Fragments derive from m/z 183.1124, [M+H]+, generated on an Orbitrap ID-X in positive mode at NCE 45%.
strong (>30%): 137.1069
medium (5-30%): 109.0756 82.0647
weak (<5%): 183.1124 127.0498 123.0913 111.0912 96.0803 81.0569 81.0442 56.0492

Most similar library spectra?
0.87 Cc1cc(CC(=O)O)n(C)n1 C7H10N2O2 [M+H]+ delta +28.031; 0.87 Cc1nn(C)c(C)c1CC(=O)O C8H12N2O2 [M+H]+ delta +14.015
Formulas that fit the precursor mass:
C9H14N2O2 (-2.2 ppm), C4H15ClN6 (+2.5 ppm)
Anyone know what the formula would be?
C9H14N2O2
NEUTRAL_LOSSES:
CH2O2 (formic acid (or H2O + CO)) to 137.1069
How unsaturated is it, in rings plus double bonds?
4
Elucidated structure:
Cc1nn(C)c(C)c1C(C)C(=O)O
